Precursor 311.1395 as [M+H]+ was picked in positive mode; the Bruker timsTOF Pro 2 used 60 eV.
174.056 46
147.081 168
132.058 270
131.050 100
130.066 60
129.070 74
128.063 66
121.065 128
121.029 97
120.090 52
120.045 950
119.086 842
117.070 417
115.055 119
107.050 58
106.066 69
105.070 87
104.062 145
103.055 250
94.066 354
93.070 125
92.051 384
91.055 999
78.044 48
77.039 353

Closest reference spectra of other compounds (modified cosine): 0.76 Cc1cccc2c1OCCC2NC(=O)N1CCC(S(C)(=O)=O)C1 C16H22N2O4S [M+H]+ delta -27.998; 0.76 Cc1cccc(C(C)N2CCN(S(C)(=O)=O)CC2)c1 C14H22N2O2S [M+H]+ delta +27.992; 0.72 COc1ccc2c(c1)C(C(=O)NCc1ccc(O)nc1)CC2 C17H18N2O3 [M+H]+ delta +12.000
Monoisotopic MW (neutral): 310.1317
Formula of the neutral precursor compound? C18H18N2O3
Fragment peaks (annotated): 132.058 C9H8O+, 120.045 C7H6NO+, 119.086 C9H11+, 117.070 C9H9+, 94.066 C6H8N+, 92.051 C6H6N+, 91.055 C7H7+, 77.039 C6H5+
Annotation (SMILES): Cc1ccc2c(c1)CCC(C(=O)Nc1ccc(C(N)=O)cc1)O2
